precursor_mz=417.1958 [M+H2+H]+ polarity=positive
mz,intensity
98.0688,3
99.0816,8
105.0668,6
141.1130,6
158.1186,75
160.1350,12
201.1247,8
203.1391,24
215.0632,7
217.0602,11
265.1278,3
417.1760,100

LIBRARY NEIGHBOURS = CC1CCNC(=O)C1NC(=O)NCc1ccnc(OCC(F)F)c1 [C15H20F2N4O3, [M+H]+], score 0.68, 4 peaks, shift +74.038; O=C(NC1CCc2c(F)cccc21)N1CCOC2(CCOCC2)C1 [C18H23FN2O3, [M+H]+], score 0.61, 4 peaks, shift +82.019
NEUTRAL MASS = 414.1710
FORMULA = C23H27ClN2O3
PRECURSOR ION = C23H30ClN2O3+
FRAGMENTS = 201.1247 C9H17N2O3+; 158.1186 C8H16NO2+; 99.0816 C6H11O+
SMILES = O=C(NC(Cc1ccccc1Cl)c1ccccc1)N1CCOC2(CCOCC2)C1
INSTRUMENT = Bruker timsTOF Pro 2
COLLISION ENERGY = 20 eV
CCS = 196.5
